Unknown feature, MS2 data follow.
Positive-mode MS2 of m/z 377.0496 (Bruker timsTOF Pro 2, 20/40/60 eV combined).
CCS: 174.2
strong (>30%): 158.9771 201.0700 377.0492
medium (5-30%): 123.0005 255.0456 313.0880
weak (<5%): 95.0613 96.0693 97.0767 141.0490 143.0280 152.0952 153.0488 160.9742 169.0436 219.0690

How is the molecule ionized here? [M+H]+. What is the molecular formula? C15H18Cl2N2O3S. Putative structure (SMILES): C(c1c(Cl)cccc1Cl)S(=O)(=O)c1nc(C)c(C)n1CCOC.
